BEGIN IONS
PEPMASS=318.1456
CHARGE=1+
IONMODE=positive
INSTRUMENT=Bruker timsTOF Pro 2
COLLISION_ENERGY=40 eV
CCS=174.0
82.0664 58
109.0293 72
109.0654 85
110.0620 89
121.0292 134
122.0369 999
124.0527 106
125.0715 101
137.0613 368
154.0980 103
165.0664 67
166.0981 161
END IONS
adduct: [M+H]+
formula: C16H19N3O4
smiles: COc1ccccc1OCC(=O)N1CCC(c2nc(C)no2)C1
name: 2-(2-methoxyphenoxy)-1-[3-(3-methyl-1,2,4-oxadiazol-5-yl)pyrrolidin-1-yl]ethan-1-one
